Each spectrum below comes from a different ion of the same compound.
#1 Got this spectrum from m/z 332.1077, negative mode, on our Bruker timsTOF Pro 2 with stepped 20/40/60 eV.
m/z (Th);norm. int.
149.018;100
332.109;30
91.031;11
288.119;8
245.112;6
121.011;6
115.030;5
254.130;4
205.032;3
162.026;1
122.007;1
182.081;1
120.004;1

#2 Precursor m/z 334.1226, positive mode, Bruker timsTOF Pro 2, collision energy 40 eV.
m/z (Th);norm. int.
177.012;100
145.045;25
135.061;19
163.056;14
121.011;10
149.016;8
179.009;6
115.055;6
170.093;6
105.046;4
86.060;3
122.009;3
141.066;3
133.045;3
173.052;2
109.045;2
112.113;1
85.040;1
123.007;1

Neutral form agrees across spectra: 333.1150 from 332.1077 as [M-H]-, 333.1153 from 334.1226 as [M+H]+.
{"formula": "C16H19N3O3S", "fragments": "from the [M+H]+ precursor, 177.012 C8H5N2OS+, 149.016 C7H5N2S+, 86.060 C4H8NO+", "smiles": "O=C(NC(C(=O)O)C1CCCCC1)c1ccc(-c2cc[nH]n2)s1"}
